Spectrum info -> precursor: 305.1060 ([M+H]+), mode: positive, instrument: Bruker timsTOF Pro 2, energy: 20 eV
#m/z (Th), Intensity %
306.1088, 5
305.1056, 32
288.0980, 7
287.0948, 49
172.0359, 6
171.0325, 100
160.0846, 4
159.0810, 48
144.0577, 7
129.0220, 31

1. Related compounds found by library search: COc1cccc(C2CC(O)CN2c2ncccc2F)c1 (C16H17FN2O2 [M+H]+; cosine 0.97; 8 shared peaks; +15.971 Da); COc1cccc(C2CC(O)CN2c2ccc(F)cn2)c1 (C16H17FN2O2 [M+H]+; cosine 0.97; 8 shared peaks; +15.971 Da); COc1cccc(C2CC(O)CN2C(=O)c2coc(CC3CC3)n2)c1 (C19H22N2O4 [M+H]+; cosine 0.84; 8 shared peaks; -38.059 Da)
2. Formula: C16H17ClN2O2
3. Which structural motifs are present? alcohol; methoxy; benzene ring; pyridine; pyrrolidine; aryl chloride
4. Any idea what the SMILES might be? COc1cccc(C2CC(O)CN2c2ncccc2Cl)c1
